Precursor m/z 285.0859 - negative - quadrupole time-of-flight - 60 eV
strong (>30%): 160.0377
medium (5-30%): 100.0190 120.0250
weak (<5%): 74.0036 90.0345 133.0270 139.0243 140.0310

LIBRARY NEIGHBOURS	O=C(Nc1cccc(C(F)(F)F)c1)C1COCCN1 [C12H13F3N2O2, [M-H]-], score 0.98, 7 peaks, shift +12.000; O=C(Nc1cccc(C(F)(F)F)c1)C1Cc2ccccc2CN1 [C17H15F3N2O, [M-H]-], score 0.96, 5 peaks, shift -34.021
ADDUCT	[M-H]-
NEUTRAL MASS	286.0929
FORMULA	C13H13F3N2O2
RDBE	7
GROUPS	amide, benzene ring, trifluoromethyl
SMILES	FC(F)(F)c1cccc(NC(=O)C2(C(=O)NC)CC2)c1
